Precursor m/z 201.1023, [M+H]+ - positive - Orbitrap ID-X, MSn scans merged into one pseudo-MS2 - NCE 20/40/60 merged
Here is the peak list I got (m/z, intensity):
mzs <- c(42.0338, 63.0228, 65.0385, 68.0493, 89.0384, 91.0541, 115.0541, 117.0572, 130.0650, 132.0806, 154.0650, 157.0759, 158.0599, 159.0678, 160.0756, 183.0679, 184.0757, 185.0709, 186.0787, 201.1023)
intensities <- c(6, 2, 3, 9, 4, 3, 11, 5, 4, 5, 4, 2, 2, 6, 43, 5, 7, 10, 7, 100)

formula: C12H12N2O
name: harmalol
smiles: CC1=NCCc2c1[nH]c1cc(O)ccc21
